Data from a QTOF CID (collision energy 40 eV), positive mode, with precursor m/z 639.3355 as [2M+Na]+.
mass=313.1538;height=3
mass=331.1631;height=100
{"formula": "C16H24N2O4", "precursor_ion": "C32H48N4NaO8+"}
